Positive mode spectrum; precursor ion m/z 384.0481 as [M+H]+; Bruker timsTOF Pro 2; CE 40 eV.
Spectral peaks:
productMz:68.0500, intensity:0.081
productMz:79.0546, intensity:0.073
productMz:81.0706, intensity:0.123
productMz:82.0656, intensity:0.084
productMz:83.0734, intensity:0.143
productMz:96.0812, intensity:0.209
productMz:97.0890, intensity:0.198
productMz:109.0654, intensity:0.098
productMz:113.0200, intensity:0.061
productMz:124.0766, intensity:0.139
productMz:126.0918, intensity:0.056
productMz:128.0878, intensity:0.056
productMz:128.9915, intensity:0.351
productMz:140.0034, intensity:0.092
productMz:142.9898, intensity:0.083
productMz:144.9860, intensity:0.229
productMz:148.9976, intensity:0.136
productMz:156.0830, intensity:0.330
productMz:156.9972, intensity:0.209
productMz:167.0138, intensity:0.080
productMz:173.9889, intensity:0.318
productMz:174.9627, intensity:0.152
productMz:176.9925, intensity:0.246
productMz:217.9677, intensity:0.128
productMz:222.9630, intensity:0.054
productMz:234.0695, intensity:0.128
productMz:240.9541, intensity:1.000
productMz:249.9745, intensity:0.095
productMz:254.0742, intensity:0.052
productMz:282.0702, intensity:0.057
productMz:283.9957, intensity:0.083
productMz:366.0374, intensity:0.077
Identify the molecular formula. C14H16ClF2NO5S
Top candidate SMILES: FC(F)Oc1ccc(Cl)cc1S(=O)(=O)N1CCCC(CC(=O)O)C1
